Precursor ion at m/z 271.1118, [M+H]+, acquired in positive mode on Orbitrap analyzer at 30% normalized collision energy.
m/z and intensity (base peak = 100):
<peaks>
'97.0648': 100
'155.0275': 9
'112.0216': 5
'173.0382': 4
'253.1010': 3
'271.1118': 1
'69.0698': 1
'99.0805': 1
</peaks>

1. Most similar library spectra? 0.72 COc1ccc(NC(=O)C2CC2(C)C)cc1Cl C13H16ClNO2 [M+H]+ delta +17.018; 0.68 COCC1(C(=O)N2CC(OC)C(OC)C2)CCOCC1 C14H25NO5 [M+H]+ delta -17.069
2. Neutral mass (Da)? 270.1038
3. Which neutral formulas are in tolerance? C20H14O (+0.2 ppm), C9H19FN2O4S (-1.6 ppm), C7H13F3N6O2 (-2.5 ppm), C12H18N2O3S (+2.6 ppm), C11H20ClFO4 (+4.1 ppm); 14 CHNOPSFCl formulas within 5 ppm
4. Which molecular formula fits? C12H18N2O3S
5. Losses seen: H2O (water) to 253.1010
6. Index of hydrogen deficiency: 5
7. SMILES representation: CC(O)c1ncc(C(=O)NC2(C)CCOCC2)s1
